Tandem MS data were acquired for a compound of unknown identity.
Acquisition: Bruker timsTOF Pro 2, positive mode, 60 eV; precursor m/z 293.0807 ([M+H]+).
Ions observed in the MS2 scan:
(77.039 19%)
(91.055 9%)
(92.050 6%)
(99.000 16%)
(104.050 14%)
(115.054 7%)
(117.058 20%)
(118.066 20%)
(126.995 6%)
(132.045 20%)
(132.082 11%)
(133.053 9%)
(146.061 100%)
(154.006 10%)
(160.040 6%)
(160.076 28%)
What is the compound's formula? C13H13ClN4O2. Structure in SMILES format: CC1CN(C(=O)Cn2ccnn2)c2cccc(Cl)c2O1.
